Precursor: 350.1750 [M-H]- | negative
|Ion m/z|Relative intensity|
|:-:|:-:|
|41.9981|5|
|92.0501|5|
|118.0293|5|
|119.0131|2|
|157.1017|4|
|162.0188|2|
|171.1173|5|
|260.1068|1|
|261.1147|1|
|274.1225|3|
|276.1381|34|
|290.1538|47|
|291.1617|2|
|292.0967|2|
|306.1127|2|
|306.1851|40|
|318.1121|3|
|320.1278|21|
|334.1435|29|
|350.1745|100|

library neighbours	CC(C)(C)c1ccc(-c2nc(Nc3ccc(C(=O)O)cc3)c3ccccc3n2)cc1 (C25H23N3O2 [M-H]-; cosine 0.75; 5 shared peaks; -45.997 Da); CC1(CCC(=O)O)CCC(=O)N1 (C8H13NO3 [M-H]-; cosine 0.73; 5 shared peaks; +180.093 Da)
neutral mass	351.1834
candidate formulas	C15H22FN7O2 (+1.1 ppm), C20H27F2NS (-2.7 ppm), C16H30ClNO5 (+2.9 ppm), C22H25NO3 (-3.3 ppm), C10H22F5N7O (+4.8 ppm); 21 CHNOPSFCl formulas within 5 ppm
formula	C22H25NO3
fragments	334.1435 C21H20NO3-; 320.1278 C20H18NO3-; 306.1851 C21H24NO-; 290.1538 C20H20NO-; 276.1381 C19H18NO-; 171.1173 C13H15-; 92.0501 C6H6N-; 41.9981 CNO-
diagnostic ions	41.9981 = cyanate
groups	carboxylic acid; amide; benzene ring
smiles	CC1(C)CCC(C)(C)c2cc(C(=O)Nc3ccc(C(=O)O)cc3)ccc21
instrument	Orbitrap ID-X, MSn scans merged into one pseudo-MS2
collision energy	stepped or merged NCE 20/40/60
